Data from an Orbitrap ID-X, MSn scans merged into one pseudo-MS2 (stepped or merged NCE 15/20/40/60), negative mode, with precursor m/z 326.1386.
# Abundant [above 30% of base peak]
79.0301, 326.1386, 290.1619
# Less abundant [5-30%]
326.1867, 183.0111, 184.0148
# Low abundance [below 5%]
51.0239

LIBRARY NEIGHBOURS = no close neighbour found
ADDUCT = [M+Cl]-
FORMULA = C14H21N5O2
SMILES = CN(C)C(=O)CN1CCC(NC(=O)c2ccnnc2)CC1
